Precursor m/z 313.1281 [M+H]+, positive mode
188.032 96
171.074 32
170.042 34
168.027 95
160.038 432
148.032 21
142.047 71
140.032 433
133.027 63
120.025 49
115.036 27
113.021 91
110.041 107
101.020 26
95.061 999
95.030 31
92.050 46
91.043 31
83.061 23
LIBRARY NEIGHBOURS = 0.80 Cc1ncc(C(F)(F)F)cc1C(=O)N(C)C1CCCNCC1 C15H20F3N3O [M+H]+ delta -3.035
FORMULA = C14H15F3N4O
GROUPS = amide; pyridine; pyrazole; trifluoromethyl
SMILES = c1(C)nc(C(F)(F)F)ccc1C(=O)N(C)Cc1cnn(C)c1
INSTRUMENT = Bruker timsTOF Pro 2
COLLISION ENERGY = 60 eV
CCS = 166.8
